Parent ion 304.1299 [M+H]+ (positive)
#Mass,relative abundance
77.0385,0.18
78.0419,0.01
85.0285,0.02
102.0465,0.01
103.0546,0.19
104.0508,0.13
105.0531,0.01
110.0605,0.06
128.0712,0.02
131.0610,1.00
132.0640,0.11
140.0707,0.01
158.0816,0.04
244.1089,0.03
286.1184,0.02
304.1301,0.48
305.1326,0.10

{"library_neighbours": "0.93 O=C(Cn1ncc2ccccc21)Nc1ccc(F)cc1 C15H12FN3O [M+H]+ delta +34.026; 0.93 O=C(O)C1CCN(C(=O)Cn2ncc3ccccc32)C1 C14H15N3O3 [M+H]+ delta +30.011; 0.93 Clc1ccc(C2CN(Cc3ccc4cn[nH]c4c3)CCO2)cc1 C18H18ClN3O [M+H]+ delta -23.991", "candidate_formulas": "C15H17N3O4 (+2.4 ppm), C14H22ClNO4 (-3.7 ppm), C9H18N7O3P (+5.8 ppm), C7H22ClN7O2S (-5.9 ppm); 36 CHNOPSFCl formulas within 10 ppm", "formula": "C15H17N3O4", "smiles": "O=C(O)CC1CN(C(=O)Cn2ncc3ccccc32)CCO1", "instrument": "Bruker timsTOF Pro 2", "collision_energy": "20/40/60 eV combined", "ccs": "167.0"}
